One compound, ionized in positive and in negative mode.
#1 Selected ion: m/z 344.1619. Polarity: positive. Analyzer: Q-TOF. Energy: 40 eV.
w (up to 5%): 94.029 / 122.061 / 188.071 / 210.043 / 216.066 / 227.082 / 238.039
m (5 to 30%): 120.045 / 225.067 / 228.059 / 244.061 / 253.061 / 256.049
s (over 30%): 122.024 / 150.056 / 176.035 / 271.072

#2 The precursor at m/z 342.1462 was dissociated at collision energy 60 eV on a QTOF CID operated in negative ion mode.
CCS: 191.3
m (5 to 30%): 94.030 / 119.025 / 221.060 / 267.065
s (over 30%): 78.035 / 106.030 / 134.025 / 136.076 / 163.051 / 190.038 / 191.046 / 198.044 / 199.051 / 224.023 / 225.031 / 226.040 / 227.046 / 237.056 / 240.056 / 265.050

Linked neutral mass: 343.1546 from 344.1619 as [M+H]+; 343.1535 from 342.1462 as [M-H]-
1. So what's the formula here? C18H21N3O4
2. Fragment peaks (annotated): from the [M+H]+ precursor, 271.072 C14H11N2O4+, 176.035 C9H6NO3+, 150.056 C8H8NO2+, 122.024 C6H4NO2+, 120.045 C7H6NO+
3. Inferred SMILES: CNC(=O)c1cc(OC)ccc1NC(=O)c1ccc(OC(C)C)nc1
